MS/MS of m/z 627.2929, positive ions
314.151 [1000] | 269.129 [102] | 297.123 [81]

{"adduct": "[2M+H]+", "formula": "C17H19N3O3", "precursor_ion": "C34H39N6O6+", "groups": "amide; benzene ring; pyridine", "smiles": "O1CCC(NC(=O)c2ccc3nccc(C)c3c2)(C(N)=O)CC1", "instrument": "Bruker timsTOF Pro 2", "collision_energy": "40 eV", "ccs": "239.8"}
